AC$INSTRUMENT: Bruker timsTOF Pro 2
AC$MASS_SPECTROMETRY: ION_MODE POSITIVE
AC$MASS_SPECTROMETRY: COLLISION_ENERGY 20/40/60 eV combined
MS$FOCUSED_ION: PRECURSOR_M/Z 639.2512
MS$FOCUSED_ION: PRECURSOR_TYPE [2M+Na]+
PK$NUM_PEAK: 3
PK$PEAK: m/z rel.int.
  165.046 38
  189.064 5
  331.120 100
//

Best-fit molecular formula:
C14H20N4O2S
Inferred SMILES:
Cc1nc(CNC(=O)Nc2cc(C(C)(C)C)on2)sc1C
